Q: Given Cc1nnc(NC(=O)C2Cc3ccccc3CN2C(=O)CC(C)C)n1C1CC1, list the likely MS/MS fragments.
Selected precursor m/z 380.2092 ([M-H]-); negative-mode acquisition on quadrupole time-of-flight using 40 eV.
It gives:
97.052,"19"
130.066,"3"
137.083,"21"
158.060,"3"
192.088,"4"
200.083,"9"
213.115,"2"
256.121,"17"
296.152,"100"
